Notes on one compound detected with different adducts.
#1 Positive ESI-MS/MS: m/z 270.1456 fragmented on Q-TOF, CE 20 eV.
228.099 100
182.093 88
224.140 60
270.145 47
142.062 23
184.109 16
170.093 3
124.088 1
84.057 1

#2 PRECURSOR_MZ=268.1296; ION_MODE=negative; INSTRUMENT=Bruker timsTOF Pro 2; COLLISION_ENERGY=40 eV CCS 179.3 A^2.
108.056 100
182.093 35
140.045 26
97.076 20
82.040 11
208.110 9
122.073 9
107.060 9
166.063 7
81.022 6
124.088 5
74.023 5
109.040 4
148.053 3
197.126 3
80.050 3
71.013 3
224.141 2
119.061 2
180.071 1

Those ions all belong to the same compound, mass 269.1383 from 270.1456 as [M+H]+; 269.1369 from 268.1296 as [M-H]-.
1. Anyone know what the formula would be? C12H19N3O4
2. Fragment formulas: from the [M-H]- precursor, 182.093 C8H12N3O2-, 140.045 C5H6N3O2-, 108.056 C5H6N3-, 97.076 C5H9N2-, 82.040 C3H4N3-
3. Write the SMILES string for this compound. CC(C)OCC(=O)Nc1cnn(C(C)(C)C(=O)O)c1
